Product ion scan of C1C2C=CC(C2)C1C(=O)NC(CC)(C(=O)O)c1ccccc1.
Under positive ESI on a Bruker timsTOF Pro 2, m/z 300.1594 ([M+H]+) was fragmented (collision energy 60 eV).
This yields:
ABUNDANT, >30%	77.039 [C6H5+],79.055 [C6H7+],91.055 [C7H7+],93.070 [C7H9+],115.055 [C9H7+],117.070 [C9H9+],134.097 [C9H12N+]
LESS ABUNDANT, 5-30%	107.049 [C7H7O+]
LOW ABUNDANCE, <5%	72.045 [C3H6NO+],103.055 [C8H7+],104.049 [C7H6N+],119.073 [C8H9N+],127.055 [C10H7+],135.081 [C9H11O+]
